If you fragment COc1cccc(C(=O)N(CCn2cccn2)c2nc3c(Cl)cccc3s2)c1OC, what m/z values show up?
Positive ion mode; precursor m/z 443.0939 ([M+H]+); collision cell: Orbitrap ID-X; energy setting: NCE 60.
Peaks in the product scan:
>30%:
165.0545
5-30%:
122.0360, 168.0417, 150.0309
<5%:
121.0282, 95.0488, 79.0539, 109.0281
